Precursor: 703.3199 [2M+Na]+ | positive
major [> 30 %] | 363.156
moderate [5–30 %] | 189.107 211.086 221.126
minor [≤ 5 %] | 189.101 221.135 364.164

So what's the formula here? C17H20N6O2. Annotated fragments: 189.101 C9H14N2NaO+. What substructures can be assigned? methoxy, tertiary amine, pyridine, pyrrolidine. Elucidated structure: COc1ccnc(CN2CC(OC)CC2c2nnc3cnccn23)c1. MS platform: Bruker timsTOF Pro 2. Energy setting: 60 eV. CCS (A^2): 259.6.
